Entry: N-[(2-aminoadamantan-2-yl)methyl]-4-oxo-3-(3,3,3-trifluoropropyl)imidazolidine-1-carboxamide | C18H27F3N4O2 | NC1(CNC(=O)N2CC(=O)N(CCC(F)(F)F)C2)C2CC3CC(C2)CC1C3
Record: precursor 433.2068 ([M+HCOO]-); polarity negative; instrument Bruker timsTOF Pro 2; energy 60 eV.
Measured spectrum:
**high (above 30% of base peak)** 181.060 [C6H8F3N2O-]	205.135 [C12H17N2O-]
**mid (5-30%)** 161.054 [C6H7F2N2O-]
**low (below 5%)** 121.041 [C6H5N2O-]	262.155 [C14H20N3O2-]
Collision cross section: 200.6
